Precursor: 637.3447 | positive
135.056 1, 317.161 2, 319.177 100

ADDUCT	[2M+H]+
FORMULA	C16H22N4O3
PRECURSOR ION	C32H45N8O6+
SMILES	CNc1ccc(C(=O)N2CCN(C(=O)C3CCCO3)CC2)cn1
INSTRUMENT	Bruker timsTOF Pro 2
COLLISION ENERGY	20 eV
CCS	248.9
